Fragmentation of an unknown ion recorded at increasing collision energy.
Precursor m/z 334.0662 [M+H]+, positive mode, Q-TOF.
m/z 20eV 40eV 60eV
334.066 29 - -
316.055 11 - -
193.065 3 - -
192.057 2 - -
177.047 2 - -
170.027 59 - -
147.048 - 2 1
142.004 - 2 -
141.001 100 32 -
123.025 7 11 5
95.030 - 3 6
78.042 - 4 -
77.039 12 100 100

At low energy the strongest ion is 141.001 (C6H5O2S+), but at high energy 77.039 (C6H5+) outgrows it.
{"formula": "C15H12FN3O3S", "smiles": "O=S(=O)(NCc1noc(-c2cccc(F)c2)n1)c1ccccc1"}
